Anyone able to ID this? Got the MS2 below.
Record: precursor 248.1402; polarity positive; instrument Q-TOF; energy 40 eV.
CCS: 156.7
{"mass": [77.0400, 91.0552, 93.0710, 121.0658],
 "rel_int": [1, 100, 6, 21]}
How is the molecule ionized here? [M+H]+
What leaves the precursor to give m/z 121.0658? C5H9N3O
Deduce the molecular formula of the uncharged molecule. C13H17N3O2
rdbe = 7
Annotation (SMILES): CCCc1nnc(NCc2ccccc2OC)o1
